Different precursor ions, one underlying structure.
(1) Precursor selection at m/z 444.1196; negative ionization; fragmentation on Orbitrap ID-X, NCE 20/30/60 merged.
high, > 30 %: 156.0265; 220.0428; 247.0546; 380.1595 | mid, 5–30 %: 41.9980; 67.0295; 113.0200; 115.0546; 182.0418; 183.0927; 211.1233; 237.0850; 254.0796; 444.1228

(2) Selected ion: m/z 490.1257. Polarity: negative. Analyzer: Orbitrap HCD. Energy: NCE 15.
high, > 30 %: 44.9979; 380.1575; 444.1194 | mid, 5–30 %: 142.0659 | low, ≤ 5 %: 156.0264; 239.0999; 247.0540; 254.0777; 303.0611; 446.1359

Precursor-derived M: 445.1269 from 444.1196 as [M-H]-, 445.1275 from 490.1257 as [M+HCOO]-.
Proposed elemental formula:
C22H21F2N3O3S
Dominant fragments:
from the [M-H]- precursor, 380.1595 C22H20F2N3O-; 247.0546 C12H11N2O2S-; 220.0428 C11H10NO2S-; 156.0265 C7H4F2NO-; 41.9980 CNO-
Annotation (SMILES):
CC1=C(c2ccccc2)S(=O)(=O)N=C1N1CCCN(C(=O)c2cc(F)cc(F)c2)CC1
Assigned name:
(3,5-DIFLUOROPHENYL)[4-(4-METHYL-1,1-DIOXIDO-5-PHENYL-3-ISOTHIAZOLYL)-1,4-DIAZEPAN-1-YL]METHANONE
